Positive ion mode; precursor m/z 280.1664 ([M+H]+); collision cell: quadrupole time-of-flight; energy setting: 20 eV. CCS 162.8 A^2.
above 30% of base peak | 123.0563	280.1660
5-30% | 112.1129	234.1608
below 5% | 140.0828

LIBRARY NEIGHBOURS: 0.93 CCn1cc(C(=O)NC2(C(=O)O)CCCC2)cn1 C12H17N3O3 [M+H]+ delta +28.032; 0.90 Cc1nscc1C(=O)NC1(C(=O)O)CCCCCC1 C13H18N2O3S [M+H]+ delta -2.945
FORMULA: C14H21N3O3
FRAGMENTS: 234.1608 C13H20N3O+; 140.0828 C6H10N3O+; 123.0563 C6H7N2O+; 112.1129 C7H14N+
SMILES: Cc1c(C(=O)NC2(C(=O)O)CCCCCC2)cnn1C
